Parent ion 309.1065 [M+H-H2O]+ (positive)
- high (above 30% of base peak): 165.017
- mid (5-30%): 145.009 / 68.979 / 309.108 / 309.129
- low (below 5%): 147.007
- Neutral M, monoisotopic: 326.1100
- Identify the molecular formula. C15H19FN2O3S
- Give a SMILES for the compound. COCCC(CO)NC(=O)NCc1cc2cc(F)ccc2s1
- What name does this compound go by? 1-[(5-fluoro-1-benzothiophen-2-yl)methyl]-3-(1-hydroxy-4-methoxybutan-2-yl)urea
- Instrument: Bruker timsTOF Pro 2
- Energy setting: stepped 20/40/60 eV
- CCS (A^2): 165.8
